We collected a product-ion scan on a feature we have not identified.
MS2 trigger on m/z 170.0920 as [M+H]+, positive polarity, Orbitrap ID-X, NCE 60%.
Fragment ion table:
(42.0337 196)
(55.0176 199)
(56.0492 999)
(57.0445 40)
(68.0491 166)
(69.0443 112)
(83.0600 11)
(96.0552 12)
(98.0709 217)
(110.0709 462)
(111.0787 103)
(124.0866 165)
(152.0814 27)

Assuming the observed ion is [M+H]+, M is 170.0920 - 1.0073 = 169.0847 Da.
Only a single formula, C7H11N3O2, lies within 5 ppm of the measured mass (-2.4 ppm, RDBE 4).
Explaining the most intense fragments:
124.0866 C6H10N3+, loss of formic acid (or H2O + CO) (CH2O2)
111.0787 C5H9N3+, loss of C2H3O2
110.0709 C5H8N3+, loss of acetic acid (C2H4O2)
98.0709 C4H8N3+, loss of C3H4O2
55.0176 C3H3O+, loss of C4H9N3O
Proposed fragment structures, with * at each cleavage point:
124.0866 *CCc1nnc(C)n1C
111.0787 *Cc1nnc(C)n1C
110.0709 *Cc1nnc(C)n1C
98.0709 *c1nnc(C)n1C
In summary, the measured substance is Cc1nnc(CCC(=O)O)n1C, of composition C7H11N3O2.
Exact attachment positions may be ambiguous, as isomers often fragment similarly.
